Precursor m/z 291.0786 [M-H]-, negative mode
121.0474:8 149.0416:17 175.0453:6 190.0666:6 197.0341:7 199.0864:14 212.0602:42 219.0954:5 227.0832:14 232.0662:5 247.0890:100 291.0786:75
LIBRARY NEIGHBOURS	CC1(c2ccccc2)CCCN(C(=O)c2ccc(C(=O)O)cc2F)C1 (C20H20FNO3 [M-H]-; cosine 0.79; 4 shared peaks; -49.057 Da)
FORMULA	C14H13FN2O4
PRECURSOR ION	C14H12FN2O4-
SMILES	Cc1oc(-c2ccccc2F)nc1C(=O)N(C)CC(=O)O
NAME	2-{1-[2-(2-fluorophenyl)-5-methyl-1,3-oxazol-4-yl]-N-methylformamido}acetic acid
INSTRUMENT	Bruker timsTOF Pro 2
COLLISION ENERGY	20 eV
CCS	180.2
